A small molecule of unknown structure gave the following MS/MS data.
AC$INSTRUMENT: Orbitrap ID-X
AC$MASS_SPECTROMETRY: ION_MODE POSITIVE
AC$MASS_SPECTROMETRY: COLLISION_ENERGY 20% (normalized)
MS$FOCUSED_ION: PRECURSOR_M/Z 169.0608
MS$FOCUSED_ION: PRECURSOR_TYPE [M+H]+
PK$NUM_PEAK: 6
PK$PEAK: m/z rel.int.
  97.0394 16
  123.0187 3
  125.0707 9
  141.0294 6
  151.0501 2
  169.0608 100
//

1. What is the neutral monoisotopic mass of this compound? 168.0535
2. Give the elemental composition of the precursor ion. C7H9N2O3+
3. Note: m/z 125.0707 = C6H9N2O+
4. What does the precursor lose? C2H4 (ethylene) to 141.0294; CO2 (carbon dioxide) to 125.0707
5. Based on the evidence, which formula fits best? C7H8N2O3
6. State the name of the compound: 6,7-DIHYDRO-5H-PYRAZOLO[5,1-B][1,3]OXAZINE-3-CARBOXYLIC ACID
7. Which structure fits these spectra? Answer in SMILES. C1CCn2ncc(C(=O)O)c2O1
